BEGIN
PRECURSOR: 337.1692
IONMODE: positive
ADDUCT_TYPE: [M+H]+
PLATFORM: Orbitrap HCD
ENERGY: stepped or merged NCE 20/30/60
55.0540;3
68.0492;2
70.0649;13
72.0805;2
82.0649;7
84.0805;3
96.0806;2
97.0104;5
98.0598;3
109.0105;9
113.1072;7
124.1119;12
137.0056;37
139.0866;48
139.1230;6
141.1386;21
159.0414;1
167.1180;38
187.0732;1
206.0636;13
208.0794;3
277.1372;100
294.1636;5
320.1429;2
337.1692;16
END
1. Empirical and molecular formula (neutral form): C16H24N4O2S
2. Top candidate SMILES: C(N)(=O)NC(CC(=O)N1CCC(N2CCCC2)C1)c1cccs1
